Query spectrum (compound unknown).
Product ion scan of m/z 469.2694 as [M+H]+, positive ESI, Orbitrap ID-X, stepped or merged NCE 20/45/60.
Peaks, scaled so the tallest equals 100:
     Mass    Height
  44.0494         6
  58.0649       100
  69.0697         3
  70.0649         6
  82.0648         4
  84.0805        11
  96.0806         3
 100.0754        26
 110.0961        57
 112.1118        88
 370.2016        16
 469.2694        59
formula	C27H36N2O5
name	I-CBP112
smiles	CCC(=O)N1CCOc2c(cc(-c3ccc(OC)c(OC)c3)cc2OCC2CCCN(C)C2)C1
